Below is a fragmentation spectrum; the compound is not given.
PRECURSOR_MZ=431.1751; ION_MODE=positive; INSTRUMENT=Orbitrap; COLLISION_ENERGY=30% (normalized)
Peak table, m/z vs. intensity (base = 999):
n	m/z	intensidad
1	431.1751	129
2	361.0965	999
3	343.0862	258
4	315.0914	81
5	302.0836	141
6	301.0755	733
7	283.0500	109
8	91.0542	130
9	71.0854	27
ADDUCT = [M+H]+
FORMULA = C21H26N4O4S
SMILES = CCCCCOC(=O)CSc1nc2c(c(=O)n(Cc3ccccc3)c(=O)n2C)n1C
